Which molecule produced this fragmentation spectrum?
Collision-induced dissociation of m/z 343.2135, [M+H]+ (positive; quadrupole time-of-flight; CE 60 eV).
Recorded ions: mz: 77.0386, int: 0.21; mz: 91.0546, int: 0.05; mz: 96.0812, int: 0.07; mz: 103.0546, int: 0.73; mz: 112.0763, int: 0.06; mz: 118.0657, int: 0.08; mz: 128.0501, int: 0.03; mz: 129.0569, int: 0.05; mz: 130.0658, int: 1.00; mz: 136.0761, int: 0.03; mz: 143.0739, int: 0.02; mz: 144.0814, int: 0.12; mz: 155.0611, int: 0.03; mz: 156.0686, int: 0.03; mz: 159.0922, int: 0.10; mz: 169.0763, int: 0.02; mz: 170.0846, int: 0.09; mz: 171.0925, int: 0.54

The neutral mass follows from [M+H]+ as 343.2135 - 1.0073 = 342.2062 Da.
35 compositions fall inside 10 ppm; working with C19H26N4O2 (+1.9 ppm; RDBE 9).
Identify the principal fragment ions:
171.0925 C11H11N2+, loss of C8H16N2O2
170.0846 C11H10N2+, loss of C8H17N2O2
159.0922 C10H11N2+, loss of C9H16N2O2
156.0686 C10H8N2+, loss of C9H19N2O2
128.0501 C9H6N+, loss of C10H21N3O2
112.0763 C6H10NO+, loss of C13H17N3O
96.0812 C6H10N+, loss of C13H17N3O2
77.0386 C6H5+, loss of C13H22N4O2; phenyl
Formula C19H26N4O2 - structure C1CCN(Cc2cnc(C)n2-c2ccccc2)CC1(O)CC(=O)NC.
